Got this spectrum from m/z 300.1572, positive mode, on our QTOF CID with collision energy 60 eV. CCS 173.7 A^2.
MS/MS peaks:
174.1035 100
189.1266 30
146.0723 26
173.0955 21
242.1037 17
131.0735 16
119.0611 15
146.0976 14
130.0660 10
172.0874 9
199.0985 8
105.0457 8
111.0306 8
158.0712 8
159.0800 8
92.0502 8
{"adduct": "[M+H]+", "neutral_mass": "299.1495", "precursor_ion": "C14H18N7O+", "fragments": "174.1035 C10H12N3+; 172.0874 C10H10N3+; 146.0723 C8H8N3+", "formula": "C14H17N7O", "rdbe": "10", "groups": "amide, pyridine, pyrazole", "smiles": "n1c(C)c2c(C(=O)Nc3nnc[nH]3)cc(C(C)C)nc2n1C", "name": "1,3-dimethyl-6-(propan-2-yl)-N-(4H-1,2,4-triazol-3-yl)-1H-pyrazolo[3,4-b]pyridine-4-carboxamide"}
